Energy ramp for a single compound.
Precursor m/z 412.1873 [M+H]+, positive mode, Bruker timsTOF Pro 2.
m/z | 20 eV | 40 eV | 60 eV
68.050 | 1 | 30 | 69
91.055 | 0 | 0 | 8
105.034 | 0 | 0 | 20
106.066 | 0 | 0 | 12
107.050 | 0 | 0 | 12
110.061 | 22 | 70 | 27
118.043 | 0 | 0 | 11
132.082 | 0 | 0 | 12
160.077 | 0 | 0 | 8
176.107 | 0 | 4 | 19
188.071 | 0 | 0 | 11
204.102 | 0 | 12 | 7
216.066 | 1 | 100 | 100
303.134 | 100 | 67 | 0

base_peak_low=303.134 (C16H19N2O4+); base_peak_high=216.066 (C12H10NO3+)
FRAGMENTS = 303.134 C16H19N2O4+, 216.066 C12H10NO3+, 204.102 C12H14NO2+, 188.071 C11H10NO2+, 176.107 C11H14NO+, 132.082 C9H10N+, 110.061 C6H8NO+, 107.050 C7H7O+
FORMULA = C22H25N3O5
SMILES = Cc1noc(C)c1COC1CCN(C(=O)c2ccc(CN3C(=O)CCC3=O)cc2)C1
